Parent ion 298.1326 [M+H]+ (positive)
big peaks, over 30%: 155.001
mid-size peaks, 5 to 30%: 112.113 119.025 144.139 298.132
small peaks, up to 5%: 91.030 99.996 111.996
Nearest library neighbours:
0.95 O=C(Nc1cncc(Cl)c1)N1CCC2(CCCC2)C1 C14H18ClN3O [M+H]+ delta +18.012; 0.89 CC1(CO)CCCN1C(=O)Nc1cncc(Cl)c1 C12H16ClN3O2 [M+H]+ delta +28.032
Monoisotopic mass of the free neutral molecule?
297.1244
Candidate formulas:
C11H21ClFN3O3 (-0.8 ppm), C14H20ClN3O2 (+3.1 ppm), C13H20N3O3P (+3.7 ppm), C9H20FN5O3S (-5.9 ppm), C10H18F3N5S (+6.1 ppm); 28 CHNOPSFCl formulas within 10 ppm
State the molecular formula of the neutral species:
C14H20ClN3O2
Which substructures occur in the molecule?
methoxy; urea; pyridine; piperidine; aryl chloride
Identify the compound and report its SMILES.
C1CN(C(=O)Nc2cncc(Cl)c2)CCC1(C)COC
Which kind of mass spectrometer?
Bruker timsTOF Pro 2
CE:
20/40/60 eV combined
CCS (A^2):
177.5
